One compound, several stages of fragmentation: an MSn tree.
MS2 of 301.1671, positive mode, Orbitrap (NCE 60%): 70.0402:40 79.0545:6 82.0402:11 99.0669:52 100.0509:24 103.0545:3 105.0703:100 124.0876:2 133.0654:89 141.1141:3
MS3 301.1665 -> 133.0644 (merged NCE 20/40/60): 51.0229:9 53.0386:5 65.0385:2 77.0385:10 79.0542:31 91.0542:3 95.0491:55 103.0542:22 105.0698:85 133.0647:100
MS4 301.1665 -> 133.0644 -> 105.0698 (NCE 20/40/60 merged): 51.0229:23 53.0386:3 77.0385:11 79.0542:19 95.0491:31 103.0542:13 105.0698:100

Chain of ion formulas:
C16H21N4O2+ -(C7H12N4O)-> C9H9O+ -(CO)-> C8H9+
- Determine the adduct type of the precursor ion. [M+H]+
- What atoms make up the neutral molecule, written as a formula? C16H20N4O2
- Top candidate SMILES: CC(C)n1cnnc1CNC(=O)C1CCOc2ccccc21
- Give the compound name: N-{[4-(propan-2-yl)-4H-1,2,4-triazol-3-yl]methyl}-3,4-dihydro-2H-1-benzopyran-4-carboxamide
